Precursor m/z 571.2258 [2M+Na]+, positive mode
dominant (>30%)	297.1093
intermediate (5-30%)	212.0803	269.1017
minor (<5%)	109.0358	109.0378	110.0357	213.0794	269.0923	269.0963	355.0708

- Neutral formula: C12H14N6O2
- Proposed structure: C(Cn1nnc(-c2ccccc2)n1)C(=O)NC(=O)NC
- Which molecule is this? 3-methyl-1-[3-(5-phenyl-2H-1,2,3,4-tetrazol-2-yl)propanoyl]urea
- Which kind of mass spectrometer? Bruker timsTOF Pro 2
- Energy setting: 20/40/60 eV combined
- CCS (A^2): 220.1
